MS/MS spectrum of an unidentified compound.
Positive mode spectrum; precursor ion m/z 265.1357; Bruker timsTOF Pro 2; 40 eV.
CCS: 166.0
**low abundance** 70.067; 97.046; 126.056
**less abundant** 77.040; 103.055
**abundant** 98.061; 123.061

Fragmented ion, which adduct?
[M+H]+
Which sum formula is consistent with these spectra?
C14H17FN2O2
Which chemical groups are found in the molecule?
amide; lactam; benzene ring; aryl fluoride
SMILES:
Cc1cc(CNC(=O)CN2CCCC2=O)ccc1F
Name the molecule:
N-[(4-fluoro-3-methylphenyl)methyl]-2-(2-oxopyrrolidin-1-yl)acetamide
